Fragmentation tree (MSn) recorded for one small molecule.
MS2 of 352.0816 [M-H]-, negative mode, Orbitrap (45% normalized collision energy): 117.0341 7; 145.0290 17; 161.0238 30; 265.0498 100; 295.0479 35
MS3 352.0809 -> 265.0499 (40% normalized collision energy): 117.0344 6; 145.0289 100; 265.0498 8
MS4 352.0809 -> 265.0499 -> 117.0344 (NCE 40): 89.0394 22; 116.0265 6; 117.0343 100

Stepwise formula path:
C19H14NO6- -(C3H5NO2)-> C16H9O4- -(C8H4O3)-> C8H5O-
Question: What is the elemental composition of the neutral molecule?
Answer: C19H15NO6
Question: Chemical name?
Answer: Acenocoumarol
Question: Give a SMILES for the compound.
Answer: CC(=O)CC(c1ccc([N+](=O)[O-])cc1)c1c(O)c2ccccc2oc1=O
